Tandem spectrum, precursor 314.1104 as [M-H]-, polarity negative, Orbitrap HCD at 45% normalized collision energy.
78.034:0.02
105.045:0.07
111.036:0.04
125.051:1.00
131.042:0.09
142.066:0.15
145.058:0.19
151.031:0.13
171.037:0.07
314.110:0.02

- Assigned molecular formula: C17H15F2N3O
- Formula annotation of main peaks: 145.058 C6H7F2N2-; 142.066 C10H8N-; 131.042 C5H5F2N2-; 125.051 C6H6FN2-; 111.036 C5H4FN2-; 105.045 C6H5N2-
- Write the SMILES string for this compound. c1(C(F)F)cc(C)n(CC(=O)Nc2cccc3ccccc23)n1
